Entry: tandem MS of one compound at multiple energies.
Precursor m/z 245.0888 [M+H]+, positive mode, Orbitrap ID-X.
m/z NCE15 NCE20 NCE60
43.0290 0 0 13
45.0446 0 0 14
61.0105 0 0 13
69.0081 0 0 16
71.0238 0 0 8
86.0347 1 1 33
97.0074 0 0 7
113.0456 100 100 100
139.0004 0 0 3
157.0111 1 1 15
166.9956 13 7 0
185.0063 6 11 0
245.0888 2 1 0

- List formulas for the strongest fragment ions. 113.0456 C3H5N4O+
- Molecular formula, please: C8H12N4O5
- SMILES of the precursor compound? Nc1ncn(C2OC(CO)C(O)C2O)c(=O)n1
- Record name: 5-azacytidine
- Name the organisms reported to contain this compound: Streptomyces sparsogenes
